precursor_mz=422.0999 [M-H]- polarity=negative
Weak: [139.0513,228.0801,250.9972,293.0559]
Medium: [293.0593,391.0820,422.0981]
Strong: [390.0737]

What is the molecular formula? C16H20F3N3O5S
Annotate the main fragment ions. 391.0820 C15H16F3N3O4S-; 390.0737 C15H15F3N3O4S-
Structure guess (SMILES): COC(=O)NC(C)C(=O)N1CCN(S(=O)(=O)c2cccc(C(F)(F)F)c2)CC1
State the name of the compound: methyl N-[(2S)-1-oxo-1-{4-[3-(trifluoromethyl)benzenesulfonyl]piperazin-1-yl}propan-2-yl]carbamate
MS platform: Bruker timsTOF Pro 2
Collision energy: 20 eV
CCS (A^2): 186.6
